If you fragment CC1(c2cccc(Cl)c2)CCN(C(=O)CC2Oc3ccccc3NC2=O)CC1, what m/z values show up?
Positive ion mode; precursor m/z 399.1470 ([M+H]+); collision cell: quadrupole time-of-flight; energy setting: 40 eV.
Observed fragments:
- High [> 30 %]: 148.040 [C8H6NO2+] / 210.105 [C12H17ClN+] / 120.045 [C7H6NO+]
- Mid [5–30 %]: 190.050 [C10H8NO3+] / 199.123 [C13H15N2+]
